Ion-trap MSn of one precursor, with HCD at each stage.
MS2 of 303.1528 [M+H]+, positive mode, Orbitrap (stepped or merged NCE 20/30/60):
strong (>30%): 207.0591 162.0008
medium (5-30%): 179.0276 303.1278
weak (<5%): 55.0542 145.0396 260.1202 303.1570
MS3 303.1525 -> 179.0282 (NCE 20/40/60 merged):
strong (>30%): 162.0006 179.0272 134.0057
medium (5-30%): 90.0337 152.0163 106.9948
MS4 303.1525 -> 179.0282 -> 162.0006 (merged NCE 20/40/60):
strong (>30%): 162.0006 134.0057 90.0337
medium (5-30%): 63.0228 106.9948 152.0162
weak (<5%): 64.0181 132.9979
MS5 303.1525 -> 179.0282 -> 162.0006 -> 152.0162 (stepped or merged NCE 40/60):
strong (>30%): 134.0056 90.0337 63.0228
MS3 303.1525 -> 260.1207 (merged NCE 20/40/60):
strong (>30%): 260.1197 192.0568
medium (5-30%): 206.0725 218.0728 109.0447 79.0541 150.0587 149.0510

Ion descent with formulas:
C17H23N2OS+ -(C9H16)-> C8H7N2OS+ -(H3N)-> C8H4NOS+
Question: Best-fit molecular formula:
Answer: C17H22N2OS
Question: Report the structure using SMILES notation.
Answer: CCSc1nc2ccccc2c(=O)n1C1CCC(C)CC1
